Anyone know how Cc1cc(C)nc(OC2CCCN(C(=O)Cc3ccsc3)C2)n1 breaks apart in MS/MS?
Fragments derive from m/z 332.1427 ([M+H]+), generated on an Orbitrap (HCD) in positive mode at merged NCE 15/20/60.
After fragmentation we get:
strong (>30%): 84.080 208.079
medium (5-30%): 56.049 97.010 125.071 332.143
